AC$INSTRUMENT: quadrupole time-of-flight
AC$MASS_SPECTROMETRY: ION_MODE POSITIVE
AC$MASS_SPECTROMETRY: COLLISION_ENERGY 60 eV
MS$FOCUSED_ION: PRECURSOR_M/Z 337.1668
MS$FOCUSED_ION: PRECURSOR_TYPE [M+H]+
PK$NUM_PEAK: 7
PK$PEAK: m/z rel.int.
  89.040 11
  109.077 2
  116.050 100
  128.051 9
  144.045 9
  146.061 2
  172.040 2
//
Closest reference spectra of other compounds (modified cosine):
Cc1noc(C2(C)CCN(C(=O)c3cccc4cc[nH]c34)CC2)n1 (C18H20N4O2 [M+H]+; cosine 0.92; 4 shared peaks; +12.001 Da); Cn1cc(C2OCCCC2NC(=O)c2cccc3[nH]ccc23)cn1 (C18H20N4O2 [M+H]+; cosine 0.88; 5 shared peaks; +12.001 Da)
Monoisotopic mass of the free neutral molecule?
336.1586
Assigned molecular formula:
C19H20N4O2
Can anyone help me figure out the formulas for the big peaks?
144.045 C9H6NO+, 128.051 C9H6N+, 116.050 C8H6N+
Anyone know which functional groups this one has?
amide; benzene ring; pyridine; piperidine; pyrazole
Identify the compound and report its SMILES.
Cn1nccc1C1CCN(C(=O)c2cc(O)nc3ccccc23)CC1
Which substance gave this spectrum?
4-[4-(1-methyl-1H-pyrazol-5-yl)piperidine-1-carbonyl]quinolin-2-ol
